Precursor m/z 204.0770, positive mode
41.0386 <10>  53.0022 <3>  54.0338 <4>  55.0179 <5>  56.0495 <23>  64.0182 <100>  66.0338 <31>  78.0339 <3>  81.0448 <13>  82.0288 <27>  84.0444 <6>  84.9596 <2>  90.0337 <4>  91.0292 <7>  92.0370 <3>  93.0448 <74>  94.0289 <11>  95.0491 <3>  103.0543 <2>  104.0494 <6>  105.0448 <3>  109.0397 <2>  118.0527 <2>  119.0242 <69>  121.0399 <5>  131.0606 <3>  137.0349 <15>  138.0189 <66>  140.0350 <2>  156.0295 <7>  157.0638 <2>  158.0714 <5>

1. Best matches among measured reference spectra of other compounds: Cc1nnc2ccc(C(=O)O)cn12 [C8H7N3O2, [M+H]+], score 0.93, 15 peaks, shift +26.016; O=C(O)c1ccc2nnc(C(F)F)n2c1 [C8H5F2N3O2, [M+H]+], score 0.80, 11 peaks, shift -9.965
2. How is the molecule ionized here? [M+H]+
3. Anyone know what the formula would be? C10H9N3O2
4. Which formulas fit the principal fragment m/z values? 158.0714 C9H8N3+; 41.0386 C3H5+
5. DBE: 8
6. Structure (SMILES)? O=C(O)c1ccc2nnc(C3CC3)n2c1
7. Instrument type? Orbitrap ID-X
8. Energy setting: NCE 60
